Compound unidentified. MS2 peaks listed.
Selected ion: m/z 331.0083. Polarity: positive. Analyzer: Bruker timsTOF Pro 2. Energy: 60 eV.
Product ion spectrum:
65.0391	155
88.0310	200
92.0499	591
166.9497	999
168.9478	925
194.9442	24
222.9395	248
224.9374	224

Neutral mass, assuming [M+H]+: 331.0083 - 1.0073 = 330.0010 Da.
Allowing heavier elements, C15H11BrN2O2 fits at +1.9 ppm (RDBE 11).
Main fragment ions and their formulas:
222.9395 C9H4BrO2+, loss of C6H8N2
166.9497 C7H4Br+, loss of C8H8N2O2
92.0499 C6H6N+, loss of C9H6BrNO2
88.0310 C7H4+, loss of C8H8BrN2O2
Fragments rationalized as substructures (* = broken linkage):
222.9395 *C(=O)c1cc2cccc(Br)c2o1
92.0499 *c1cccc(C)n1
Identified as Cc1cccc(NC(=O)c2cc3cccc(Br)c3o2)n1 (molecular formula C15H11BrN2O2).
